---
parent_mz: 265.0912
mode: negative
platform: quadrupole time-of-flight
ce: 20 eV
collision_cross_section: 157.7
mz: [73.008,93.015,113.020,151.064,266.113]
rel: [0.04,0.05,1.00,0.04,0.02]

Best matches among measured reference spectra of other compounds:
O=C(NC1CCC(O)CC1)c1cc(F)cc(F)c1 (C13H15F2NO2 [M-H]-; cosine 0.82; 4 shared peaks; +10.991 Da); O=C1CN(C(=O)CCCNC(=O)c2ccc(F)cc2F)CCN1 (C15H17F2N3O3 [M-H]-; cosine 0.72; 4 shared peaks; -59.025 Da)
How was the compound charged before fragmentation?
[M-H]-
Which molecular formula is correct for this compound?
C12H12F2N4O
Identify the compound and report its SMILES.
CCn1cnnc1CNC(=O)c1cc(F)ccc1F
